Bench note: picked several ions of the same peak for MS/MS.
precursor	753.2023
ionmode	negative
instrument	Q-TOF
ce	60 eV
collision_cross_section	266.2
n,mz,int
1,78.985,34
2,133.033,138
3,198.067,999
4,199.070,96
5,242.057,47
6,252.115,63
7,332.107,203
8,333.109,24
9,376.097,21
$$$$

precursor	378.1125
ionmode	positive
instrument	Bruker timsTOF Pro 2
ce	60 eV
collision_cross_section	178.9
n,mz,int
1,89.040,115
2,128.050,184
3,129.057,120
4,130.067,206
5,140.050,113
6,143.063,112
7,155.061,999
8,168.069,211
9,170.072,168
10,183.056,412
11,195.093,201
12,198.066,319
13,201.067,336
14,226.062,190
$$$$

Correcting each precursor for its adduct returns 377.1048 from 753.2023 as [2M-H]-, 377.1052 from 378.1125 as [M+H]+.
1. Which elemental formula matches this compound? C17H19N3O5S
2. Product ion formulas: from the [2M-H]- precursor, 252.115 C15H14N3O-; 198.067 C11H8N3O-; 133.033 C5H9O2S-; 78.985 CH3O2S-
3. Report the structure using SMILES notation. CS(=O)(=O)C1(C(=O)NCc2cccc(-n3ccc(C(=O)O)n3)c2)CCC1
